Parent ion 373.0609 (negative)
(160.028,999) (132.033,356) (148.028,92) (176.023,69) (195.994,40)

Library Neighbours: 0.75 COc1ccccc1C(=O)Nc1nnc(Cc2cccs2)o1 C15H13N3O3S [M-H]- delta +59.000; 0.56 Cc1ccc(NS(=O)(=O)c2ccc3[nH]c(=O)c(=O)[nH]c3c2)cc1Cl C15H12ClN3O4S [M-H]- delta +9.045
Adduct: [M-H]-
Formula: C16H14N4O5S
Groups: amide, aniline nitrogen, sulfonamide, benzene ring
Smiles: CNC(=O)c1ccc(NS(=O)(=O)c2ccc3[nH]c(=O)c(=O)[nH]c3c2)cc1
Name: 4-(2,3-dioxo-1,2,3,4-tetrahydroquinoxaline-6-sulfonamido)-N-methylbenzamide
Instrument: Bruker timsTOF Pro 2
Collision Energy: 40 eV
Ccs: 172.3
